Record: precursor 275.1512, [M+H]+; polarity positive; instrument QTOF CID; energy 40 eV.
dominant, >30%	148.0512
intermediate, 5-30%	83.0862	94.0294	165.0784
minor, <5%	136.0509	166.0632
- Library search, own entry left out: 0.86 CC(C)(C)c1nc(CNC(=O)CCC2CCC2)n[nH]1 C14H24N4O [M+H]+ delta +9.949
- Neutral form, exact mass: 274.1430
- Chemical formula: C14H18N4O2
- Output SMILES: C1CCCC(C(=O)NCc2nc(-c3ccco3)n[nH]2)C1
